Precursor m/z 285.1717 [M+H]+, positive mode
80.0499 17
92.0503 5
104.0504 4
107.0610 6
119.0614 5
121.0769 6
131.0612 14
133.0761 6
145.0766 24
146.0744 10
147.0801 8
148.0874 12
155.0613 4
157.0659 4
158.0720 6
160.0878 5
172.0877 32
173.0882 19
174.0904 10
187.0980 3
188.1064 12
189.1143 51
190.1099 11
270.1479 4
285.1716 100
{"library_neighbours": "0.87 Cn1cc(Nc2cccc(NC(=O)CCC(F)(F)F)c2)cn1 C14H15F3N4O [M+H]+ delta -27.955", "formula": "C16H20N4O", "smiles": "Cn1cc(Nc2cccc(NC(=O)CC3CCC3)c2)cn1", "instrument": "Bruker timsTOF Pro 2", "collision_energy": "20/40/60 eV combined", "ccs": "176.3"}
